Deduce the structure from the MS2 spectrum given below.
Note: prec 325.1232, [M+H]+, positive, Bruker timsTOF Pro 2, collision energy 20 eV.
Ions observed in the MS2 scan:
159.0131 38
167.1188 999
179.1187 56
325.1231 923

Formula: C15H18ClFN4O
Identify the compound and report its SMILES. Cn1ccnc1C1OCCCC1CNc1ncc(Cl)cc1F
Identified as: 5-chloro-3-fluoro-N-{[(2R,3S)-2-(1-methyl-1H-imidazol-2-yl)oxan-3-yl]methyl}pyridin-2-amine
